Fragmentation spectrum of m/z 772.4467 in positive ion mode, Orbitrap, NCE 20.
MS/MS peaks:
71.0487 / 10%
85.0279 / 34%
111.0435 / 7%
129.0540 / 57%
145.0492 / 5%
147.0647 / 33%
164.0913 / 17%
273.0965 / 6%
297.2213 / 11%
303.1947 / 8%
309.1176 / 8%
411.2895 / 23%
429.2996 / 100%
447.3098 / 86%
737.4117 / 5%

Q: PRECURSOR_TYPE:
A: [M+NH4]+
Q: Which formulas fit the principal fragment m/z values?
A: 447.3098 C27H43O5+; 429.2996 C27H41O4+; 411.2895 C27H39O3+; 297.2213 C21H29O+; 147.0647 C6H11O4+; 129.0540 C6H9O3+; 85.0279 C4H5O2+; 71.0487 C4H7O+
Q: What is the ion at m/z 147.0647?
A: C6H11O4+
Q: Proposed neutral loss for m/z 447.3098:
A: C12H23NO9
Q: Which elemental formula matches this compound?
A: C39H62O14
Q: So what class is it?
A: Lipids and lipid-like molecules / Steroids and steroid derivatives
Q: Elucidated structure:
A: CC1OC(OC2C(OC3CCC4(C)C(C3)C(=O)CC3C4CCC4(C)C3CC3OC5(CCC(C)CO5)C(C)C34O)OC(CO)C(O)C2O)C(O)C(O)C1O
Q: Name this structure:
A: 25(R)-3
